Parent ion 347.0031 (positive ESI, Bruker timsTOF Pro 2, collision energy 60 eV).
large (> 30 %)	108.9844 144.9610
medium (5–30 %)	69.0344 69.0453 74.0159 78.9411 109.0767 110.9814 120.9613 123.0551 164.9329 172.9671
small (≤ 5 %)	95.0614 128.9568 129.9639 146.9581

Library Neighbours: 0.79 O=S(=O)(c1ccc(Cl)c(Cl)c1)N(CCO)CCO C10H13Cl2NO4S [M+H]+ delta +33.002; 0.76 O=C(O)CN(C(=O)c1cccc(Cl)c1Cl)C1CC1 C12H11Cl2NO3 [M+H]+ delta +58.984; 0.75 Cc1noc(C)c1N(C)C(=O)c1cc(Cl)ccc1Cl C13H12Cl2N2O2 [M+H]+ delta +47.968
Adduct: [M+H]+
Candidate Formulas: C10H3FN10S2 (-2.7 ppm), C7H11Cl2F3N2O6 (+3.5 ppm), C13H12Cl2N2O3S (+3.6 ppm), C11H14Cl2F2N2S2 (+4.3 ppm), C11H7F5O5S (+6.9 ppm); 138 CHNOPSFCl formulas within 10 ppm
Formula: C13H12Cl2N2O3S
Fragments: 164.9329 C5H3Cl2S+; 144.9610 C6H3Cl2+; 123.0551 C6H7N2O+; 108.9844 C6H2Cl+; 74.0159 C6H2+
Smiles: Cc1noc(C2CC2)c1NS(=O)(=O)c1cccc(Cl)c1Cl
